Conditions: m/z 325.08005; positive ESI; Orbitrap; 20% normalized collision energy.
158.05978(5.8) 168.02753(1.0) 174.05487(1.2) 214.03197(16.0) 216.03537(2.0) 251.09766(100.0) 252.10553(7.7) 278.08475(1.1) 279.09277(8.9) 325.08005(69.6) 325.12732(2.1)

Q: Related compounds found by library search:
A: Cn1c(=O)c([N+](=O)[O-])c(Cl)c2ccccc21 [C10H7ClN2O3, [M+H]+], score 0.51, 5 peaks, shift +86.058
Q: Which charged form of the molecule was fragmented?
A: [M+H]+
Q: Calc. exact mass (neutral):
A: 324.0733
Q: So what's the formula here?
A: C18H13FN2OS
Q: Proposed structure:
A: O=C1CSC(c2ccc3ccccc3n2)N1c1ccc(F)cc1
